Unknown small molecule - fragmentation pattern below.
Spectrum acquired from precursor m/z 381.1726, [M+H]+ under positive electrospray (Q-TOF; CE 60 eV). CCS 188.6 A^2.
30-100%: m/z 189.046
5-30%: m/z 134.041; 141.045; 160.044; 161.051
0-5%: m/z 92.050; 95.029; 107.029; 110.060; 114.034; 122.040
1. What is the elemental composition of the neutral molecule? C21H21FN4O2
2. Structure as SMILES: Cc1cccnc1OC1CCN(C(=O)c2ccn(-c3ccccc3F)n2)CC1
